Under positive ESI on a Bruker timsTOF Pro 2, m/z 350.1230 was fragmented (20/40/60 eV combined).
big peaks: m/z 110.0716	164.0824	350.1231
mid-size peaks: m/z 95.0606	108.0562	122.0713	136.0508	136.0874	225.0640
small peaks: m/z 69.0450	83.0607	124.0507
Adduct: [M+H]+
Formula: C16H14F3N5O
Smiles: c1c(N2CCC(Nc3ccc(C(F)(F)F)cc3C#N)C2=O)cnn1C
